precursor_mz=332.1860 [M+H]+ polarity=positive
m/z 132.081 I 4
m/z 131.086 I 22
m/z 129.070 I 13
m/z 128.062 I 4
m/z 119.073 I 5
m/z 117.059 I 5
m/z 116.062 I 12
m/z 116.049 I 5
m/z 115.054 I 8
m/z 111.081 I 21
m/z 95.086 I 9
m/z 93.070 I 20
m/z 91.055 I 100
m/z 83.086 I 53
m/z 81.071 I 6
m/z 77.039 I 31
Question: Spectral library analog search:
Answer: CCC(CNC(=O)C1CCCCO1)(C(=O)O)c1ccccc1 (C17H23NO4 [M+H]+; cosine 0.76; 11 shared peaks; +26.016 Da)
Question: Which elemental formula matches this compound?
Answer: C19H25NO4
Question: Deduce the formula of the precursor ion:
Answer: C19H26NO4+
Question: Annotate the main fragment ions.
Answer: 91.055 C7H7+, 83.086 C6H11+, 77.039 C6H5+
Question: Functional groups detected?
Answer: carboxylic acid, amide, benzene ring
Question: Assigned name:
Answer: rac-2-({[(3aR,6aS)-hexahydro-2H-cyclopenta[b]furan-3a-yl]formamido}methyl)-2-phenylbutanoic acid
Question: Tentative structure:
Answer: CCC(CNC(=O)C12CCCC1OCC2)(C(=O)O)c1ccccc1
Question: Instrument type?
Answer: Bruker timsTOF Pro 2
Question: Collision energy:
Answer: 60 eV
Question: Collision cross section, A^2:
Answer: 173.8
